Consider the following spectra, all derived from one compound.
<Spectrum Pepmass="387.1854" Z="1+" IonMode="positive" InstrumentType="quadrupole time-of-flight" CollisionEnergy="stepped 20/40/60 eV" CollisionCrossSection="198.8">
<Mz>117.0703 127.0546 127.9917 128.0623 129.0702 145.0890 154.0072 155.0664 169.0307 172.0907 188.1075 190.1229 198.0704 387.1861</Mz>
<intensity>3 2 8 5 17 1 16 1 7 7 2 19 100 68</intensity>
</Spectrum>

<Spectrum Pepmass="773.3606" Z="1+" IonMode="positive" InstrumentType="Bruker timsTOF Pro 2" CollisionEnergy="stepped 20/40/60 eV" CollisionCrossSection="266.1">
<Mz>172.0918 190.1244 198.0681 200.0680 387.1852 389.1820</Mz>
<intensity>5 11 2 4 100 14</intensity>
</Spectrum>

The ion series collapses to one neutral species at 386.1781 from 387.1854 as [M+H]+; 386.1767 from 773.3606 as [2M+H]+.
1. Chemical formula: C20H26N4O2S
2. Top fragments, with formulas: from the [M+H]+ precursor, 198.0704 C8H12N3OS+, 190.1229 C12H16NO+, 154.0072 C5H4N3OS+, 129.0702 C10H9+, 127.9917 C3H2N3OS+
3. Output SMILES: CCC(CC)c1nnc(NC(=O)N2CCOC3(CCc4ccccc43)C2)s1
